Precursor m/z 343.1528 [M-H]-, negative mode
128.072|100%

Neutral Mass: 344.1597
Candidate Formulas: C18H23F3O3 (+0.4 ppm), C16H20N6O3 (+1.1 ppm), C13H27ClF2N4S (-3.6 ppm), C10H22F2N6O5 (-5.5 ppm); 58 CHNOPSFCl formulas within 10 ppm
Formula: C16H20N6O3
Precursor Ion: C16H19N6O3-
Name: 1-{[1-(4,6-dimethylpyrimidin-2-yl)-1H-pyrazol-5-yl]carbamoyl}-3-methylpyrrolidine-3-carboxylic acid
Smiles: c1(C)cc(C)nc(-n2nccc2NC(=O)N2CCC(C)(C(=O)O)C2)n1
Instrument: Bruker timsTOF Pro 2
Collision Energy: 40 eV
Ccs: 187.3
